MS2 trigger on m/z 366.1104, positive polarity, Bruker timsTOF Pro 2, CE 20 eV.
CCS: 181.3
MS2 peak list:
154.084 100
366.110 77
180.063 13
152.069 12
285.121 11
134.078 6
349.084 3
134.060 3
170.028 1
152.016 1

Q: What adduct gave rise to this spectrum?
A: [M+H]+
Q: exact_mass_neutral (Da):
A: 365.1021
Q: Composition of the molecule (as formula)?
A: C14H18F3N3O3S
Q: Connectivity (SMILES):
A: NS(=O)(=O)c1cccc(CNC(=O)N2CCC(C(F)(F)F)CC2)c1
